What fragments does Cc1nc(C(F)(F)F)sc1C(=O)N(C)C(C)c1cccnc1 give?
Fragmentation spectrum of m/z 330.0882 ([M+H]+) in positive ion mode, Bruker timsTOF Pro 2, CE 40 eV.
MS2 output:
80.050  12; 106.066  71; 108.081  23; 121.077  14; 148.003  14; 193.989  41; 207.020  100
Collision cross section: 177.6
